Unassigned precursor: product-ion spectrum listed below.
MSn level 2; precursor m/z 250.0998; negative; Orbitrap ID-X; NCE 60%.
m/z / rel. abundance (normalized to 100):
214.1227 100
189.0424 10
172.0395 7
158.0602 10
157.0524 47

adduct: [M+Cl]-
neutral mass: 215.1310
neutral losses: ClH (hydrogen chloride) to 214.1227
formula: C14H17NO
rdbe: 7
name: 2-Pentyl-1H-quinolin-4-one
smiles: CCCCCc1cc(=O)c2ccccc2[nH]1
